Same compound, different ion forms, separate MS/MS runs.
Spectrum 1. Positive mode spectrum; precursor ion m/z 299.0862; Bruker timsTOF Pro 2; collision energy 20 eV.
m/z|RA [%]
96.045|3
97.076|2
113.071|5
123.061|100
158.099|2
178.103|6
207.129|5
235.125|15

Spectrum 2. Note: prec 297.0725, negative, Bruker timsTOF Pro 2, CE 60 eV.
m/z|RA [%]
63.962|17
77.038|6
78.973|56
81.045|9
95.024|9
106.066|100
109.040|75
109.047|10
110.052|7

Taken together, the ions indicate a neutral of 298.0789 from 299.0862 as [M+H]+; 298.0798 from 297.0725 as [M-H]-.
Formula	C13H15FN2O3S
Fragments	from the [M+H]+ precursor, 123.061 C8H8F+; 113.071 C5H9N2O+
Name	N-(3,4-dimethyl-1,2-oxazol-5-yl)-1-(2-fluoro-4-methylphenyl)methanesulfonamide
Smiles	Cc1ccc(CS(=O)(=O)Nc2onc(C)c2C)c(F)c1
